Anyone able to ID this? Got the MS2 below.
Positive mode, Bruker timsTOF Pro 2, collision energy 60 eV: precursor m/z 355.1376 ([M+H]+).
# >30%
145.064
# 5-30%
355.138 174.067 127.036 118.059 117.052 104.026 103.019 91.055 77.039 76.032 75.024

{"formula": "C19H16F2N4O", "smiles": "c1cc(-n2cnnc2)ccc1C(=O)N1CCC(c2c(F)cccc2F)C1"}
